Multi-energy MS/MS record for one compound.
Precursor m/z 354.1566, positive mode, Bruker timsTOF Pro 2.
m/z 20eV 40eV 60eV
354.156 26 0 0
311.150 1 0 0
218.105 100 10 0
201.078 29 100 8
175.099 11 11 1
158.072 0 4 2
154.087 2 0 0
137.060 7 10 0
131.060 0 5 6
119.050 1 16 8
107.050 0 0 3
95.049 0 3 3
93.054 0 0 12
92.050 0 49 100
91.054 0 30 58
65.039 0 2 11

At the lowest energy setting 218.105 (C10H12N5O+) is the base peak; at the highest, 92.050 (C6H6N+) is.
- How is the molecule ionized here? [M+H]+
- Major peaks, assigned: 218.105 C10H12N5O+; 201.078 C10H9N4O+; 175.099 C9H11N4+; 137.060 C8H9O2+; 119.050 C8H7O+; 92.050 C6H6N+; 91.054 C7H7+; 65.039 C5H5+
- Give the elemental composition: C18H19N5O3
- Structure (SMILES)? N(C(=O)NC(CO)c1cccc(O)c1)c1ccn(Cc2ccccn2)n1
- Compound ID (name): 1-[2-hydroxy-1-(3-hydroxyphenyl)ethyl]-3-{1-[(pyridin-2-yl)methyl]-1H-pyrazol-3-yl}urea
